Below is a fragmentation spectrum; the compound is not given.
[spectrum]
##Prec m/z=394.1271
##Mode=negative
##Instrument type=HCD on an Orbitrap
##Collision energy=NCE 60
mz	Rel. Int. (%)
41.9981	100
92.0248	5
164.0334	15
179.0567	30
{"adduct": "[M-H]-", "formula": "C18H17N7O4", "smiles": "C1(CNC(=O)c2ccc(-n3cc[nH]c3=O)cc2)(c2nccn2C)NC(=O)NC1=O"}
